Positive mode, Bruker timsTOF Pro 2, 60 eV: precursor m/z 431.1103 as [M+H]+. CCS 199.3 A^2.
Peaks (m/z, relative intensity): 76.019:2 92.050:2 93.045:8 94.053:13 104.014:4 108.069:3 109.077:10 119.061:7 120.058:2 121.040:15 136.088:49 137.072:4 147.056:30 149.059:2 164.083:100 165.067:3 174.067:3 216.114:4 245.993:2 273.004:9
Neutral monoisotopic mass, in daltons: 430.1020
Determine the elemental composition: C18H18ClF3N4O3
Annotated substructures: amide; pyridine; trifluoromethyl; aryl chloride
Proposed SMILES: C(=O)(Nc1cc(C(=O)NCCOc2ncc(C(F)(F)F)cc2Cl)ccn1)C(C)C
